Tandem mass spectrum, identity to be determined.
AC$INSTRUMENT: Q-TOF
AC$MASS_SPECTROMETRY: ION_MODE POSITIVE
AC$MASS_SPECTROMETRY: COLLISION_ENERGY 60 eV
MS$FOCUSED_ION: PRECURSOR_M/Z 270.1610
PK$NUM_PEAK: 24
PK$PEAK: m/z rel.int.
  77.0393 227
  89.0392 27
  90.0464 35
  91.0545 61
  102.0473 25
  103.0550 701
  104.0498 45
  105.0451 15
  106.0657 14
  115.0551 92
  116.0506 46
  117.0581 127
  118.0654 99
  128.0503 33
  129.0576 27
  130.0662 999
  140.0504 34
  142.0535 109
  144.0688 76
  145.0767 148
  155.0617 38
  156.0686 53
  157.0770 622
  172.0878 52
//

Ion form [M+H]+; neutral M computed as 270.1610 - 1.0073 = 269.1537.
Mass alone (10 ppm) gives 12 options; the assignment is C16H19N3O, error +3.4 ppm, RDBE 9.
Which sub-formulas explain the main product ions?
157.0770 C10H9N2+, loss of C6H11NO
145.0767 C9H9N2+, loss of C7H11NO
144.0688 C9H8N2+, loss of C7H12NO
142.0535 C9H6N2+, loss of C7H14NO
130.0662 C9H8N+, loss of C7H12N2O
118.0654 C8H8N+, loss of C8H12N2O
117.0581 C8H7N+, loss of C8H13N2O
91.0545 C7H7+, loss of C9H13N3O; benzyl/tropylium
77.0393 C6H5+, loss of C10H15N3O; phenyl
We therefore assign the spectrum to c1(-c2ccc(CNC(=O)CC3(C)CC3)cc2)c[nH]cn1, a compound of formula C16H19N3O.
